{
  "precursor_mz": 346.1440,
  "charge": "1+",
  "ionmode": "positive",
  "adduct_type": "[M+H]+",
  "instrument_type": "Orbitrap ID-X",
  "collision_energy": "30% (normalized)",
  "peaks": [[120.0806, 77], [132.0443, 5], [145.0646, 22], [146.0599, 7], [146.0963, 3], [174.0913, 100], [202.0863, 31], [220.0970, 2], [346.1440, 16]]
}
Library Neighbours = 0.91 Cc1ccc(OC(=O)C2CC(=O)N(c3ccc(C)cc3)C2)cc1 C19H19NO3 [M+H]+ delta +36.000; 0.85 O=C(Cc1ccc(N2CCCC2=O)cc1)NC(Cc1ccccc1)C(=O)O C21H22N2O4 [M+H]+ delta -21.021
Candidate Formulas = C22H19NO3 (+0.7 ppm), C14H23N3O5S (+2.6 ppm), C19H20FNO4 (-2.6 ppm); 32 CHNOPSFCl formulas within 5 ppm
Formula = C22H19NO3
Smiles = Cc1ccc(N2CC(C(=O)Oc3cccc4ccccc34)CC2=O)cc1
Name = naphthalen-1-yl 1-(4-methylphenyl)-5-oxopyrrolidine-3-carboxylate
